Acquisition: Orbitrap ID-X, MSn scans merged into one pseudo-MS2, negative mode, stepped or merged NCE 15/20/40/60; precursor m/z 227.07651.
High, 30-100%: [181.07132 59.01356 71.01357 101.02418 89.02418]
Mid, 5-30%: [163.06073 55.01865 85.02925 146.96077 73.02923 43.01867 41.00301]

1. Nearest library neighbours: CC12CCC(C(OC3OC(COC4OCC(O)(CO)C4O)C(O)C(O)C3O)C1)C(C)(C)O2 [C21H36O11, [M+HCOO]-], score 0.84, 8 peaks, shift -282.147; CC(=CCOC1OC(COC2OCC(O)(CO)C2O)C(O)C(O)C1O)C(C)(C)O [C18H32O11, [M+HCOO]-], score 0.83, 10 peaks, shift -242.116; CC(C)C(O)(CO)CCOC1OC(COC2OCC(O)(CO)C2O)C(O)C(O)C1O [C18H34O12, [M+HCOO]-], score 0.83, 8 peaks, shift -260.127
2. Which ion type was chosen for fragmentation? [M+HCOO]-
3. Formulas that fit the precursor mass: C5H9F3N4 (+2.1 ppm), C7H15FO2S (+3.5 ppm), C6H14O6 (-4.0 ppm)
4. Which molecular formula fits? C6H14O6
5. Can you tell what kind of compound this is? Organooxygen compounds / Carbohydrates and carbohydrate conjugates
6. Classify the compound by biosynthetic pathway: Carbohydrates > Saccharides
7. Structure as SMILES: OCC(O)C(O)C(O)C(O)CO
8. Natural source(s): Theonella swinhoei, Aronia melanocarpa, Schefflera bodinieri, Escherichia coli, among others
